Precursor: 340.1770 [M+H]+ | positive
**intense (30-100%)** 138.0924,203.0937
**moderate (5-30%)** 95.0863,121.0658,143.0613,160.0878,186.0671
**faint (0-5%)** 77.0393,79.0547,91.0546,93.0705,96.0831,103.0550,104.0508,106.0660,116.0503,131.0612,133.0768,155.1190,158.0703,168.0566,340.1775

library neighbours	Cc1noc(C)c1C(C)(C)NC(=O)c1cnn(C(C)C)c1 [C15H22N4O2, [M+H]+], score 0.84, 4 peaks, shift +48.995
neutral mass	339.1695
formula	C18H21N5O2
diagnostic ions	77.0393 = phenyl
groups	lactam, urea, benzene ring, pyrazole
smiles	c1cccc(-n2cc(NC(=O)NC34CCCCC3NC(=O)C4)cn2)c1
instrument	Bruker timsTOF Pro 2
collision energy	stepped 20/40/60 eV
ccs	187.3
